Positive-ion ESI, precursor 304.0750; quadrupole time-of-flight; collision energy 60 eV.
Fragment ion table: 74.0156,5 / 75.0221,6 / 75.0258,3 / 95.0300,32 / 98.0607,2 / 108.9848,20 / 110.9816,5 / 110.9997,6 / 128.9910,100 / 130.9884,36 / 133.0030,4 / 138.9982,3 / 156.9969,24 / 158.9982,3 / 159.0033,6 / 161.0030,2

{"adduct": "[M+H]+", "neutral_mass": "303.0674", "precursor_ion": "C13H16ClFNO4+", "fragments": "159.0033 C7H5ClFO+; 128.9910 C6H3ClF+; 95.0300 C6H4F+", "formula": "C13H15ClFNO4", "rdbe": "6", "groups": "carboxylic acid, amide, benzene ring, aryl fluoride, aryl chloride", "smiles": "CCN(CCC(=O)O)C(=O)COc1ccc(F)c(Cl)c1", "name": "3-[2-(3-chloro-4-fluorophenoxy)-N-ethylacetamido]propanoic acid"}
